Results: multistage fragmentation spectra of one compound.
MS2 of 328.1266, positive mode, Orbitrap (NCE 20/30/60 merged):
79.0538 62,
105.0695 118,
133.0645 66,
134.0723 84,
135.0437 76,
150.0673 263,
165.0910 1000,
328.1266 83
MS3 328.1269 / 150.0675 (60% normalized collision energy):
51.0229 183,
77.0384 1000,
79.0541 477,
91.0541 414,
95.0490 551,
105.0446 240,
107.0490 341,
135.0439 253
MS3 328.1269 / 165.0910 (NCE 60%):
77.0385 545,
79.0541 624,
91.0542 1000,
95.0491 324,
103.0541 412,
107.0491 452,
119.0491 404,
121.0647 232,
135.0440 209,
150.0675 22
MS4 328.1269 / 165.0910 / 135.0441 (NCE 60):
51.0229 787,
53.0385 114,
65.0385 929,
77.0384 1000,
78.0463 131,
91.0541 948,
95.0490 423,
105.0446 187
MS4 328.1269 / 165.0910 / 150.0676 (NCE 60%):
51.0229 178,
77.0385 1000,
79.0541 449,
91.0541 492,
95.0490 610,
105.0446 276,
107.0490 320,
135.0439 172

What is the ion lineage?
C15H17F3N3O2+, minus C5H4F3N3 gives C10H13O2+, minus C2H6 gives C8H7O2+
C15H17F3N3O2+, minus C5H4F3N3 gives C10H13O2+, minus CH3 gives C9H10O2+
ADDUCT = [M+H]+
FORMULA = C15H16F3N3O2
SMILES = COc1ccc(CCNc2nccc(C(F)(F)F)n2)cc1OC
